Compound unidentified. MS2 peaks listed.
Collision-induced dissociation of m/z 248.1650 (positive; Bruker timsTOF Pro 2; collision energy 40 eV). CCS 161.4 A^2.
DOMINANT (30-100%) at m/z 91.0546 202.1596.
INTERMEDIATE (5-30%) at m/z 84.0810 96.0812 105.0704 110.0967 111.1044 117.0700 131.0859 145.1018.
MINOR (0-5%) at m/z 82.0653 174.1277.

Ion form [M+H]+; neutral M computed as 248.1650 - 1.0073 = 247.1577.
Within 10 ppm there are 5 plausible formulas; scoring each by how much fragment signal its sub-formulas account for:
C8H21N7S -0.8 ppm, 20%
C15H21NO2 +2.0 ppm, 100%
C12H22FNO3 -2.6 ppm, 62%
C8H18FN7O +8.2 ppm, 33%
Fragment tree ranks C15H21NO2 first (+2.0 ppm, RDBE 6).
Explaining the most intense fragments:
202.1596 C14H20N+, loss of formic acid (or H2O + CO) (CH2O2)
131.0859 C10H11+, loss of C5H11NO2
117.0700 C9H9+, loss of C6H13NO2
110.0967 C7H12N+, loss of C8H10O2
96.0812 C6H10N+, loss of C9H12O2
91.0546 C7H7+, loss of C8H15NO2; benzyl/tropylium
84.0810 C5H10N+, loss of C10H12O2; tetrahydropyridinium (piperidine type)
Proposed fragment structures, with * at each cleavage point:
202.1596 *C(C)N1CCC(Cc2ccccc2)CC1
110.0967 *C1CCN(C(*)C)CC1
96.0812 *CC1CCN(*)CC1
91.0546 *Cc1ccccc1
Identity: 2-(4-benzylpiperidin-1-yl)propanoic acid, C15H21NO2, structure CC(C(=O)O)N1CCC(Cc2ccccc2)CC1.
